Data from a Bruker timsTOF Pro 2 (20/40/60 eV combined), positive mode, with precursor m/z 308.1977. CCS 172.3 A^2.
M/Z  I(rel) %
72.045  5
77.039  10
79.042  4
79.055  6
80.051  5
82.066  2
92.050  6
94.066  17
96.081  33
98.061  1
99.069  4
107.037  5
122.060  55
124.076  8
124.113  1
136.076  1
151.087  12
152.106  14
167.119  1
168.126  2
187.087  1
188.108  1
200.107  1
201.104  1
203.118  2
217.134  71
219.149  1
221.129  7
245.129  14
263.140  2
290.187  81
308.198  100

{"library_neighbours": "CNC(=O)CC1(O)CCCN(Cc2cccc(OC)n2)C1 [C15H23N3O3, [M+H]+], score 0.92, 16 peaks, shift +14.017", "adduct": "[M+H]+", "candidate_formulas": "C9H25N9OS (+0.5 ppm), C16H25N3O3 (+2.7 ppm), C14H27F2N3S (+3.4 ppm); 14 CHNOPSFCl formulas within 10 ppm", "formula": "C16H25N3O3", "fragments": "290.187 C16H24N3O2+, 217.134 C13H17N2O+, 122.060 C7H8NO+", "groups": "amide; alcohol; methoxy; tertiary amine; pyridine; piperidine", "smiles": "COc1cccc(CN2CCCC(O)(CC(=O)N(C)C)C2)n1"}
